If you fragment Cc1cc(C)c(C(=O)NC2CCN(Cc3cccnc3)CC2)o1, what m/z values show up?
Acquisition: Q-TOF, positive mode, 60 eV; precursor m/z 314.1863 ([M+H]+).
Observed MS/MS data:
peakList:
  - [92.051, 999]
  - [123.045, 703]
  - [94.066, 274]
  - [82.066, 160]
  - [80.050, 33]
Ion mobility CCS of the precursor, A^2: 177.7
